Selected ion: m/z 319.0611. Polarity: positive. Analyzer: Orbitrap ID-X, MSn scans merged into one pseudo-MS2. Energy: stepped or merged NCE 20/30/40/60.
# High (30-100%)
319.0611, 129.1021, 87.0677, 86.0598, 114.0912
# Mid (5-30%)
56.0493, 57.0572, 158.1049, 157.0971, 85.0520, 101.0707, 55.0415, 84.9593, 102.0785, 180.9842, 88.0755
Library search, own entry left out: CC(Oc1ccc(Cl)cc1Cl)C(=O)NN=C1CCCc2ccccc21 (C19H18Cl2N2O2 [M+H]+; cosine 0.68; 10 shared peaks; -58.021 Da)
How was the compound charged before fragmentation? [M+H]+
Empirical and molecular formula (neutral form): C13H16Cl2N2O3
Composition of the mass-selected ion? C13H17Cl2N2O3+
Peak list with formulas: 129.1021 C6H13N2O+, 87.0677 C4H9NO+, 86.0598 C4H8NO+, 57.0572 C3H7N+, 56.0493 C3H6N+
Inferred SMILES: CC(Oc1ccc(Cl)cc1Cl)C(=O)NN1CCOCC1
